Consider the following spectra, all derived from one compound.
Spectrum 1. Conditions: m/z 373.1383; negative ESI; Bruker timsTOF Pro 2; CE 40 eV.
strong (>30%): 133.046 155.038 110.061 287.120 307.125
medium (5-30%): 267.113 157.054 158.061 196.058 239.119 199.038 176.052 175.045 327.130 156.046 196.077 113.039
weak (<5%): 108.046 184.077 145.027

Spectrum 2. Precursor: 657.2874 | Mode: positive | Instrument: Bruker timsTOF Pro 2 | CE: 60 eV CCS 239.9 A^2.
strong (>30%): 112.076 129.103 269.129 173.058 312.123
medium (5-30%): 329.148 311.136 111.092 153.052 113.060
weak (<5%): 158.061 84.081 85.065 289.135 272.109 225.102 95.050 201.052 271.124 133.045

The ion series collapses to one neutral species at 328.1401 from 373.1383 as [M+HCOO]-, 328.1401 from 657.2874 as [2M+H]+.
1. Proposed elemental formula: C16H19F3N2O2
2. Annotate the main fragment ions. from the [M+HCOO]- precursor, 307.125 C16H17F2N2O2-; 287.120 C16H16FN2O2-; 267.113 C16H15N2O2-; 133.046 C9H6F-; 110.061 C6H8NO-
3. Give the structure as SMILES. CC1NC(=O)CCC1NC(=O)CCc1ccccc1C(F)(F)F
4. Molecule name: N-(2-methyl-6-oxopiperidin-3-yl)-3-[2-(trifluoromethyl)phenyl]propanamide
